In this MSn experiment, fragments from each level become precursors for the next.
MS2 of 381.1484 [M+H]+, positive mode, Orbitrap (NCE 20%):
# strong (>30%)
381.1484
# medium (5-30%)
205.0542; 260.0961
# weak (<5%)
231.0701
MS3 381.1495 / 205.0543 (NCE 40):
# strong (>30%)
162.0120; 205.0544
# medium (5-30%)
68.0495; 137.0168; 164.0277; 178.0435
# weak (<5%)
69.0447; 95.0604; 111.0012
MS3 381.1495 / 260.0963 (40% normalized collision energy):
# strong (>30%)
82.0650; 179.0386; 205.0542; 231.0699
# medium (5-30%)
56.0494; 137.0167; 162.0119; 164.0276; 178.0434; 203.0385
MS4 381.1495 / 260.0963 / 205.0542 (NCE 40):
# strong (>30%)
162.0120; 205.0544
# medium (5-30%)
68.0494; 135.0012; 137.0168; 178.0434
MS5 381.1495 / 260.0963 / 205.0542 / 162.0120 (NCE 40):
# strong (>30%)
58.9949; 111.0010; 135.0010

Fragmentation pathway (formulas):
C19H21N6OS+, minus C10H12N2O gives C9H9N4S+
C19H21N6OS+, minus C7H7NO gives C12H14N5S+, minus C3H5N gives C9H9N4S+, minus C2H5N gives C7H4N3S+
Q: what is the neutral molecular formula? C19H20N6OS. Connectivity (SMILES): O=C(CN1CCN(c2ccnc(-c3nccs3)n2)CC1)Nc1ccccc1.
